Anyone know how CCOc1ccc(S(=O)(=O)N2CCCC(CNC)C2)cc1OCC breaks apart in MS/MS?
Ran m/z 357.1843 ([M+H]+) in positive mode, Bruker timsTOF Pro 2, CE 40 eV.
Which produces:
tall (30-100%)	165.0917 [C10H13O2+]
medium (5-30%)	91.0547 [C7H7+], 109.0653 [C7H9O+], 125.0238, 153.0552, 181.0867, 229.0538 [C10H13O4S+], 326.1436 [C16H24NO4S+], 357.1855 [C17H29N2O4S+]
short (0-5%)	81.0701 [C6H9+], 82.0659 [C5H8N+], 84.0811 [C5H10N+], 95.0494, 97.0889 [C6H11N+], 119.0496 [C8H7O+], 137.0604 [C8H9O2+]
Ion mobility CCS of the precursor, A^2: 190.4
